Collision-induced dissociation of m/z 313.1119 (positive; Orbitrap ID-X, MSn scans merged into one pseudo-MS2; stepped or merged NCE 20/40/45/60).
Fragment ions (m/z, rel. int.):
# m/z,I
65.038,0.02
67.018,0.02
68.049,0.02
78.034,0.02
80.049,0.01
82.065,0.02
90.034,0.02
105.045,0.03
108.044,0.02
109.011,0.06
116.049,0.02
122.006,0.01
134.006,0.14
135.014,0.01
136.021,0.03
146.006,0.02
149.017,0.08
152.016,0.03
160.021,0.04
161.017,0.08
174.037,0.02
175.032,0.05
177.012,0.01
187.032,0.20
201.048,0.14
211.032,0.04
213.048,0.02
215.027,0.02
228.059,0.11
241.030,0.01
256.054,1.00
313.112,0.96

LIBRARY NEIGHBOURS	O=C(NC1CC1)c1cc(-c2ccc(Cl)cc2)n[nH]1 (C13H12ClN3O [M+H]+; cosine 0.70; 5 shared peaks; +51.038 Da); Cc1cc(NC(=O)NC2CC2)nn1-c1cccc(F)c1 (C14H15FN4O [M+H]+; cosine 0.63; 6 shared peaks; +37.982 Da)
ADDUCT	[M+H]+
NEUTRAL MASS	312.1045
FORMULA	C16H16N4OS
SMILES	CC(=NC1CC1)c1c(C)[nH]n(-c2nc3ccccc3s2)c1=O
